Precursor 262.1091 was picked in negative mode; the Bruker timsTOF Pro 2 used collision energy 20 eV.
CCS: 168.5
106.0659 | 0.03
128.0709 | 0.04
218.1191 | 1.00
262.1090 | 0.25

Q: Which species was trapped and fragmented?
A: [M-H]-
Q: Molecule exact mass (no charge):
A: 263.1158
Q: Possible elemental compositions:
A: C11H18FNO5 (-2.0 ppm), C14H17NO4 (+2.4 ppm), C12H22FNS2 (-5.3 ppm), C5H16F3N7S (+9.0 ppm), C14H18ClN3 (-9.7 ppm); 15 CHNOPSFCl formulas within 10 ppm
Q: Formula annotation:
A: C14H17NO4
Q: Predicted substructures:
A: carboxylic acid, amide, benzene ring
Q: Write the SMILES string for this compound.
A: Cc1ccc(C(=O)O)cc1NC(=O)CC1CCOC1
